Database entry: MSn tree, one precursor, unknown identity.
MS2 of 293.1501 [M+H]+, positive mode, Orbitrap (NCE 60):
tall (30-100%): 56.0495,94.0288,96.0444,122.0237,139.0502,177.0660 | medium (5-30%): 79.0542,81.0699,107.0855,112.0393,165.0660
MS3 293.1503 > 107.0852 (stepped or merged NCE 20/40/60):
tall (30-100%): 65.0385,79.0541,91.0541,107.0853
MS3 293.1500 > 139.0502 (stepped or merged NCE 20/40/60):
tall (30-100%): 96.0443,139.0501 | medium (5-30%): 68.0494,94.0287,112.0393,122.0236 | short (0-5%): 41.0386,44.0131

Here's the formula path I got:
C15H21N2O4+ -(C7H10N2O4)-> C8H11+
C15H21N2O4+ -(C9H14O2)-> C6H7N2O2+
Question: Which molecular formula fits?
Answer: C15H20N2O4
Question: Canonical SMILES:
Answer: O=C(NC1CCOC2(CCOCC2)C1)c1cncc(O)c1
